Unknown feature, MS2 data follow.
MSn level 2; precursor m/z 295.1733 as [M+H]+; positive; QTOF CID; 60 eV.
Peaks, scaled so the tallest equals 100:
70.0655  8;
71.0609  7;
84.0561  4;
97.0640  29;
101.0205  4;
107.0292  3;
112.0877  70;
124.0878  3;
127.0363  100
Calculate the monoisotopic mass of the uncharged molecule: 294.1656. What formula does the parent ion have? C15H21F2N4+. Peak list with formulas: 127.0363 C7H5F2+; 112.0877 C5H10N3+; 97.0640 C4H7N3+. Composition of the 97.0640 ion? C4H7N3+. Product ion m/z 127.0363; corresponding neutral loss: C8H16N4. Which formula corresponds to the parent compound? C15H20F2N4. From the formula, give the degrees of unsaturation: 7. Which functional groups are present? secondary amine, benzene ring, aryl fluoride. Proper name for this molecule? [1-(2,5-difluorophenyl)propyl][(5-ethyl-4-methyl-4H-1,2,4-triazol-3-yl)methyl]amine. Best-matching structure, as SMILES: CCc1nnc(CNC(CC)c2cc(F)ccc2F)n1C.
